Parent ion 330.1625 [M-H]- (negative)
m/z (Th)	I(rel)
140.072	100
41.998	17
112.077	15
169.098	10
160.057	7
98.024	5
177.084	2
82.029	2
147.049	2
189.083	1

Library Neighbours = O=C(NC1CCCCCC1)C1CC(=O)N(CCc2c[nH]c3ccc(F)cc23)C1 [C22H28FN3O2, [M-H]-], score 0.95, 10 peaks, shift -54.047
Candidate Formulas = C18H22FN3O2 (+0.5 ppm), C11H22FN9S (-1.6 ppm), C20H26ClNO (-1.6 ppm), C12H28Cl2FN5 (-2.4 ppm), C13H23ClFN7 (+3.1 ppm); 16 CHNOPSFCl formulas within 5 ppm
Formula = C18H22FN3O2
Precursor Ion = C18H21FN3O2-
Smiles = CC(C)NC(=O)C1CC(=O)N(CCc2c[nH]c3ccc(F)cc23)C1
Instrument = Orbitrap ID-X
Collision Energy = NCE 60%
